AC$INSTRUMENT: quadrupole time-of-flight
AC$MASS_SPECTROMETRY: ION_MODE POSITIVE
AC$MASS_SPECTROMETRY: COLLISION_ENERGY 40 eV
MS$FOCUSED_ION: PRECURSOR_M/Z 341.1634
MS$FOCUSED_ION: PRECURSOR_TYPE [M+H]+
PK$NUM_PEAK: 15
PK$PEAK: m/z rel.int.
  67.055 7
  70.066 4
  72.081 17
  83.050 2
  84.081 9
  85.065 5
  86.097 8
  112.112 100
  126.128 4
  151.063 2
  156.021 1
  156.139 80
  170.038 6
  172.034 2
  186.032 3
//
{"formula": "C17H25ClN2O3", "rdbe": "6", "groups": "amide, methoxy, secondary amine, benzene ring, aryl chloride", "smiles": "COc1ccc(NC(=O)C(NC2CCOCC2)C(C)C)cc1Cl"}
